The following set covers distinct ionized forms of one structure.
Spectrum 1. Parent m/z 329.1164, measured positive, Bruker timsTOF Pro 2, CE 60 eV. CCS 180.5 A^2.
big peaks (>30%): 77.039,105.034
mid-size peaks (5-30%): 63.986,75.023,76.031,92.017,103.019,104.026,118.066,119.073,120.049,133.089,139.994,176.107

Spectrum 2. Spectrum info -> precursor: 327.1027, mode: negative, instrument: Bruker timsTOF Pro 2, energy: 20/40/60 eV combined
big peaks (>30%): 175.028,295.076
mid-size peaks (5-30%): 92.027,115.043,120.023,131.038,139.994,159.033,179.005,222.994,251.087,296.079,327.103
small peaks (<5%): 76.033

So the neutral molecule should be 328.1091 from 329.1164 as [M+H]+, 328.1100 from 327.1027 as [M-H]-.
Question: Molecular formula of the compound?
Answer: C14H20N2O5S
Question: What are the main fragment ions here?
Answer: from the [M-H]- precursor, 295.076 C13H15N2O4S-, 251.087 C12H15N2O2S-, 175.028 C9H5NO3-, 131.038 C8H5NO-, 115.043 C8H5N-
Question: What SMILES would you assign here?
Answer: CCN(CC)S(=O)(=O)c1ccc(C(=O)NCC(=O)OC)cc1
